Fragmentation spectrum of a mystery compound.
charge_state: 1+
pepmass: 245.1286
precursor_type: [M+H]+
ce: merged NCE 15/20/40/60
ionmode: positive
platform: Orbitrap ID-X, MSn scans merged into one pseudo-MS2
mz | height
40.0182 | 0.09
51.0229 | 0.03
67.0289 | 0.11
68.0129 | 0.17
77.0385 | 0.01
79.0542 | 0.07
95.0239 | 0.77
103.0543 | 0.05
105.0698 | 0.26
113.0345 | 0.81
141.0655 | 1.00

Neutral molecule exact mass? 244.1212. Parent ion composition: C14H17N2O2+. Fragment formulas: 141.0655 C6H9N2O2+; 113.0345 C4H5N2O2+; 95.0239 C4H3N2O+. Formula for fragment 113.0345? C4H5N2O2+. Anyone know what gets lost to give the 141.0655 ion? C8H8. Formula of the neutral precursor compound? C14H16N2O2. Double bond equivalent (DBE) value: 8. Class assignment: Azoles / Imidazoles. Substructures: ester; benzene ring; imidazole. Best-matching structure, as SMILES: CCOC(=O)c1cncn1C(C)c1ccccc1. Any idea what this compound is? Etomidate.
